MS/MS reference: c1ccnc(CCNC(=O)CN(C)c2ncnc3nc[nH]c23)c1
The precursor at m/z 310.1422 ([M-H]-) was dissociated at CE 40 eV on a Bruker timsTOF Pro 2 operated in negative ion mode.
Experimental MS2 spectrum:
160.063/1.00 C7H6N5-
173.035/0.64 C7H3N5O-
162.079/0.51 C7H8N5-
118.029/0.29
205.085/0.27 C8H9N6O-
188.057/0.20 C8H6N5O-
145.040/0.18
147.055/0.17 C8H7N2O-
148.063/0.13 C6H6N5-
146.048/0.08 C6H4N5-
132.045/0.07 C8H6NO-
117.020/0.05 C5HN4-
310.138/0.02
92.051/0.02 C6H6N-
133.038/0.02 C5H3N5-
133.040/0.02
